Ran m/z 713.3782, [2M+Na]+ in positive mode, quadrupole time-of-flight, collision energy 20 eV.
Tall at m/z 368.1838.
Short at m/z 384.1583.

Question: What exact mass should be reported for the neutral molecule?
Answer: 345.1940
Question: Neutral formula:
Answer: C20H27NO4
